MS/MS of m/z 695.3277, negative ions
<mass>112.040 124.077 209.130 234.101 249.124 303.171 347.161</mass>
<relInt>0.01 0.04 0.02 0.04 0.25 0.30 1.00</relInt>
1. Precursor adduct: [2M-H]-
2. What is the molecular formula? C18H24N2O5
3. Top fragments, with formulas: 347.161 C18H23N2O5-, 303.171 C17H23N2O3-, 249.124 C13H17N2O3-, 124.077 C7H10NO-
4. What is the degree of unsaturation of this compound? 8
5. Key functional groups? carboxylic acid, amide, lactam, furan
6. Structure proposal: Cc1oc(CN(C)C(=O)C2CC(=O)N(C3CCCC3)C2)cc1C(=O)O
7. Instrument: Bruker timsTOF Pro 2
8. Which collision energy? 20/40/60 eV combined
9. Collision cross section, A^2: 263.0
